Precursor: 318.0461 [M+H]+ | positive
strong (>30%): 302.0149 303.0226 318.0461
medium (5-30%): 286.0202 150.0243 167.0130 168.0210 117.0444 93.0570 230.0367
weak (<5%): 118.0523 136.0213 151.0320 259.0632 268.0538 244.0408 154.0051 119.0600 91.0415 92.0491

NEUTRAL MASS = 317.0390
FORMULA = C15H12ClN3OS
NEUTRAL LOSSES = CH3 (a methyl radical) to 303.0226, CH4O (methanol) to 286.0202
SMILES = COc1ccc(Cl)cc1-c1n[nH]c(=S)n1-c1ccccc1
INSTRUMENT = Orbitrap ID-X
COLLISION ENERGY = NCE 45
